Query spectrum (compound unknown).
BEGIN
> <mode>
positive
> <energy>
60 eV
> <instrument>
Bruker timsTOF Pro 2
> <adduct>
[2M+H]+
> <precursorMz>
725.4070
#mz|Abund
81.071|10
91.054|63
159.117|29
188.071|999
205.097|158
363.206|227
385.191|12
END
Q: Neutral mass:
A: 362.1994
Q: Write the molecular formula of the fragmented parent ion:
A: C46H53N4O4+
Q: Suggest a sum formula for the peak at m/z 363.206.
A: C23H27N2O2+
Q: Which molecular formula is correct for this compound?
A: C23H26N2O2
Q: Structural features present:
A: amide; lactam; benzene ring
Q: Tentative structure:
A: O=C(NCC1(c2ccccc2)CCCC1)c1cccc(N2CCCC2=O)c1
